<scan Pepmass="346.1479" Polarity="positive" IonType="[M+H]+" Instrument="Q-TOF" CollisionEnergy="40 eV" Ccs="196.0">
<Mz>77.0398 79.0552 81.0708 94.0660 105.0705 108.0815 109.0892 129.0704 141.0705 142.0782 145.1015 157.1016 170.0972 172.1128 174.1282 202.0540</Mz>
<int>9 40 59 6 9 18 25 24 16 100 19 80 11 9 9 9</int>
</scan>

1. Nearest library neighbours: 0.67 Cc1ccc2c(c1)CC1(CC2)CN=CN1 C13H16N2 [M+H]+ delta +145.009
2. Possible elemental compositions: C19H23NO3S (+2.2 ppm), C10H28N5O2PS2 (-4.6 ppm), C12H26ClFN3O3P (+6.3 ppm), C15H19N7OS (+10.0 ppm); 59 CHNOPSFCl formulas within 10 ppm
3. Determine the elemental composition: C19H23NO3S
4. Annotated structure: Cc1cccc(C2=CCN(C(=O)C3CC4(C3)CS(=O)(=O)C4)CC2)c1
